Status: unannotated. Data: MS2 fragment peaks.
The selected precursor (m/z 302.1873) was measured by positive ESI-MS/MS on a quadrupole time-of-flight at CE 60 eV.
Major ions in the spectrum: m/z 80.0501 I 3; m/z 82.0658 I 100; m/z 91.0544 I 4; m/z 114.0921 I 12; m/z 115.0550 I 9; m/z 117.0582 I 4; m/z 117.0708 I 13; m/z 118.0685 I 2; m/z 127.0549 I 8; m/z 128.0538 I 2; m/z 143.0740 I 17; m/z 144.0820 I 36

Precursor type [M+H]+; M(neutral) = 302.1873 - 1.0073 = 301.1800 Da.
For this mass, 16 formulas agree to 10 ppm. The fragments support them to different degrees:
C14H24FN3O3 -0.5 ppm, 56%
C10H23N9S +1.0 ppm, 58%
C17H23N3O2 +3.3 ppm, 96%
C10H20FN9O +8.4 ppm, 73%
C12H21F2N7 -8.7 ppm, 71%
C17H23N3O2 (+3.3 ppm, RDBE 8) gives the best fit to the product ions.
Going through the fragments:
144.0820 C10H10N+, loss of C7H14N2O2
143.0740 C10H9N+, loss of C7H15N2O2
115.0550 C9H7+, loss of C8H17N3O2
114.0921 C6H12NO+, loss of C11H12N2O
82.0658 C5H8N+, loss of C12H16N2O2
Explained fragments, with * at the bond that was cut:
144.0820 *CCc1cc2ccccc2[nH]1
143.0740 *CCc1cc2ccccc2[nH]1
114.0921 *C1CC(OC)CN1C
82.0658 *C1CC(*)N(C)C1
Identification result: (2S,4S)-N-[2-(1H-indol-2-yl)ethyl]-4-methoxy-1-methylpyrrolidine-2-carboxamide (C17H23N3O2) with SMILES COC1CC(C(=O)NCCc2cc3ccccc3[nH]2)N(C)C1.
Note: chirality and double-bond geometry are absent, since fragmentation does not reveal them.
